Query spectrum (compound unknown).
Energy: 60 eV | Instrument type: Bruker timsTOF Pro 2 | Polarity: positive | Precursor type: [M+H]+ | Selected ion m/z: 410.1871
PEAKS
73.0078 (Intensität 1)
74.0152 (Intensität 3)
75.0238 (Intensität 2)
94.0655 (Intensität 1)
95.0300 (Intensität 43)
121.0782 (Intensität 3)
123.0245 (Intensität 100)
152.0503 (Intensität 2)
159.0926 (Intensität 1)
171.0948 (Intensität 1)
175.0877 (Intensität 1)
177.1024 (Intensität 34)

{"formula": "C23H24FN3O3", "smiles": "N1(C(=O)c2ccc(F)cc2)CCC(C(=O)Nc2ccc(N3CCCC3=O)cc2)CC1", "name": "1-(4-fluorobenzoyl)-N-[4-(2-oxopyrrolidin-1-yl)phenyl]piperidine-4-carboxamide"}
